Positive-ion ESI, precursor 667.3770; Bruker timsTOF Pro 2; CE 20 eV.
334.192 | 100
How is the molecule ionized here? [2M+H]+. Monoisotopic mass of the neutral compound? 333.1841. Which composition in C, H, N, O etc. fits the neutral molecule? C21H23N3O.
